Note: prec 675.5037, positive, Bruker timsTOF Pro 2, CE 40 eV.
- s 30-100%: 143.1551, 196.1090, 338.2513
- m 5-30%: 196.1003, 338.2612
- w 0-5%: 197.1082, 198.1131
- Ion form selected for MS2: [2M+H]+
- How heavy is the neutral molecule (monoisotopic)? 337.2478
- Molecular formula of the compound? C17H31N5O2
- MS2 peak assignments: 196.1090 C9H14N3O2+, 143.1551 C8H19N2+
- Tentative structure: c1(C)c(NC(=O)N2CCN(C)CC2C(C)C)c(C)nn1CCOC
- Name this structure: N-[1-(2-methoxyethyl)-3,5-dimethyl-1H-pyrazol-4-yl]-4-methyl-2-(propan-2-yl)piperazine-1-carboxamide
